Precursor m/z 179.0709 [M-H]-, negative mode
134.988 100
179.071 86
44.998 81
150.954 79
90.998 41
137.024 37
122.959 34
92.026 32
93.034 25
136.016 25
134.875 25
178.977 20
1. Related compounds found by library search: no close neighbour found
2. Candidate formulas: C8H14F2S (-1.4 ppm), C5H13ClN4O (+2.2 ppm), C10H12O3 (-2.6 ppm)
3. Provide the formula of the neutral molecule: C10H12O3
4. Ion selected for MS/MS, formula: C10H11O3-
5. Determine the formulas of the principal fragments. 137.024 C7H5O3-, 136.016 C7H4O3-, 93.034 C6H5O-, 92.026 C6H4O-, 44.998 CHO2-
6. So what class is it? Benzene and substituted derivatives / Benzoic acids and derivatives
7. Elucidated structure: CCCOC(=O)c1ccc(O)cc1
8. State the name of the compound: Propylparaben
9. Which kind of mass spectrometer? Orbitrap ID-X
10. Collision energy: NCE 20/30/60 merged
